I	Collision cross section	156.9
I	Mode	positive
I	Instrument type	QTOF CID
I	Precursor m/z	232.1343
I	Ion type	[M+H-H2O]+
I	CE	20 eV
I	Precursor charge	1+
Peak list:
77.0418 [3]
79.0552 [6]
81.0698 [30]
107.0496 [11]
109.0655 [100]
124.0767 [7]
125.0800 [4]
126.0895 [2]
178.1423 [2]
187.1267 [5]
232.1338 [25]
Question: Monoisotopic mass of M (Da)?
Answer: 249.1365
Question: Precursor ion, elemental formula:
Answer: C14H18NO2+
Question: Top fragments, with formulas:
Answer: 109.0655 C7H9O+; 107.0496 C7H7O+; 81.0698 C6H9+
Question: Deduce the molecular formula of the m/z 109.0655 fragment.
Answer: C7H9O+
Question: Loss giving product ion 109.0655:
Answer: C7H9NO
Question: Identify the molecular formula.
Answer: C14H19NO3
Question: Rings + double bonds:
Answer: 6
Question: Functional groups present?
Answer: carboxylic acid, amide
Question: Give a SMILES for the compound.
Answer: O=C(O)C1CC1C1CC1NC(=O)C12CCCC1C2
